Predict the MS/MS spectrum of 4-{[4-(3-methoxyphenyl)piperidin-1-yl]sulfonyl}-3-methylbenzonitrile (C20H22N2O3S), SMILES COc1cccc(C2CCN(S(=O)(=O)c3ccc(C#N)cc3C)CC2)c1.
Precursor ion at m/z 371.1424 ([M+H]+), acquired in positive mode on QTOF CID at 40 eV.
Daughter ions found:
strong (>30%): 116.0498 [C8H6N+] 176.1076 [C11H14NO+] 180.0115 [C8H6NO2S+]
medium (5-30%): 135.0801 [C9H11O+] 144.0561 [C10H8O+] 147.0804 [C10H11O+] 148.0887 [C10H12O+] 190.1231 [C12H16NO+]
Collision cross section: 190.7
